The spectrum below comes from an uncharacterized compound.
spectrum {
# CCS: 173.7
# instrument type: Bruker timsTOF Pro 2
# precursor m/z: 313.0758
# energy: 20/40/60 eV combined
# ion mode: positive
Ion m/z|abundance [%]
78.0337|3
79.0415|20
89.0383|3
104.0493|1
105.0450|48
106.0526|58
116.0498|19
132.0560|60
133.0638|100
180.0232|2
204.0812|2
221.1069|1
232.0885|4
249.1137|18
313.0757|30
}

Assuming [M+H]+, subtracting the adduct gives 313.0758 - 1.0073 = 312.0685 Da for the neutral.
74 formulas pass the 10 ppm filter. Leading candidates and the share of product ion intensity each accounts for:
C15H12N4O2S +1.4 ppm, 100%
C12H13FN4O3S -2.3 ppm, 100%
C10H7F3N8O -3.1 ppm, 93%
C12H10F2N4O4 +4.8 ppm, 94%
C12H11ClF2N6 -5.3 ppm, 94%
Candidate C15H12N4O2S preferred (+1.4 ppm, RDBE 12); candidates such as C12H13FN4O3S achieve the same coverage only with more heteroatom kinds.
The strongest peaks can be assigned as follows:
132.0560 C7H6N3+, loss of C8H7NO2S
116.0498 C8H6N+, loss of C7H7N3O2S
89.0383 C7H5+, loss of C8H8N4O2S
Suggested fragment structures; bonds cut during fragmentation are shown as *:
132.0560 *Nc1ccc2[nH]ncc2c1
116.0498 *Cc1ccccc1C#N
89.0383 *Cc1ccccc1*
Taken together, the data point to c1cccc(CS(=O)(=O)Nc2ccc3[nH]ncc3c2)c1C#N (C15H12N4O2S).
